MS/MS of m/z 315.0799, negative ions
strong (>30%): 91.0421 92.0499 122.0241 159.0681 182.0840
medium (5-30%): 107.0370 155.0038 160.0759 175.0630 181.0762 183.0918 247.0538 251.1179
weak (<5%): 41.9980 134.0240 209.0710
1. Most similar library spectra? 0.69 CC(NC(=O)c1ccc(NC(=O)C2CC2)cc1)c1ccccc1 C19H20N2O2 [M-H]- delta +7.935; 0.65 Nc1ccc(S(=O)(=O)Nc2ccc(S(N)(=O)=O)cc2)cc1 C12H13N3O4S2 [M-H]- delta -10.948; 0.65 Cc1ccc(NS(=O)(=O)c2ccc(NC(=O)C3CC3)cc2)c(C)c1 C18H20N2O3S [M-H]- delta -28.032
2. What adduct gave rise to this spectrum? [M-H]-
3. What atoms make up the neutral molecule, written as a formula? C16H16N2O3S
4. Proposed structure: O=C(Nc1ccc(S(=O)(=O)Nc2ccccc2)cc1)C1CC1
5. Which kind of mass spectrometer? Orbitrap ID-X
6. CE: NCE 60
